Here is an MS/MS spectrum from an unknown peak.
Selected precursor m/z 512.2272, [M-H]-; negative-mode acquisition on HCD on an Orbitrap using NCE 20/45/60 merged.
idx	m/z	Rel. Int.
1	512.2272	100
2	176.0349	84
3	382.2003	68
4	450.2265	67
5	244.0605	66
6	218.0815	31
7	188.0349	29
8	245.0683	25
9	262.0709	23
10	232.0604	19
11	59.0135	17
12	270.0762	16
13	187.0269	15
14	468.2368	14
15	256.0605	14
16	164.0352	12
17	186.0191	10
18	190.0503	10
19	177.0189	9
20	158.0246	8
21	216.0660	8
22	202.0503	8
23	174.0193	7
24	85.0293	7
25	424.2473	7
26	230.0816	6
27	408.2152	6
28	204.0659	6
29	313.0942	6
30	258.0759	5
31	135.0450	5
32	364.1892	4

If [M-H]- is correct, the neutral compound is 512.2272 + 1.0073 = 513.2345 Da.
For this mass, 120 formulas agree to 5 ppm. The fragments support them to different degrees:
C21H32FN7O7 -0.5 ppm, 100%
C26H34F3NO6 +1.3 ppm, 100%
C22H36N5O7P -1.5 ppm, 99%
C28H35NO8 -3.5 ppm, 100%
Coverage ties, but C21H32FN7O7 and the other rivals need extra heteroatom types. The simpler C28H35NO8 is right (-3.5 ppm; RDBE 12).
Diagnostic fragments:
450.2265 C27H32NO5-, loss of CH2O3
382.2003 C23H28NO4-, loss of C5H6O4
262.0709 C13H12NO5-, loss of C15H22O3
244.0605 C13H10NO4-, loss of C15H24O4
232.0604 C12H10NO4-, loss of C16H24O4
218.0815 C12H12NO3-, loss of C16H22O5
59.0135 C2H3O2-, loss of C26H31NO6; acetate or sugar cross-ring ion
Each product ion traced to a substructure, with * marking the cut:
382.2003 *N1Cc2c(cc3c4c2OC2C4C(CCC2(C)O)C(C)(CCC=C(C)C)O3)C1=O
59.0135 *CC(=O)O
Which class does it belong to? Organic acids and derivatives > Carboxylic acids and derivatives > Amino acids, peptides, and analogues
Our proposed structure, CC(C)=CCCC1(C)Oc2cc3c(c4c2C2C(O4)C(C)(O)CCC21)CN(C(CCC(=O)O)C(=O)O)C3=O, matches the formula C28H35NO8.
